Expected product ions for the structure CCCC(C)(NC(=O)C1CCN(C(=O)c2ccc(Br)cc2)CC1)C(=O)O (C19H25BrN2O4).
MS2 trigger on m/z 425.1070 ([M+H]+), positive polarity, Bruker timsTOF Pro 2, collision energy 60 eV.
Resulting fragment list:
over 30%: 154.9497; 182.9442. 5 to 30%: 86.0963.
CCS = 194.3
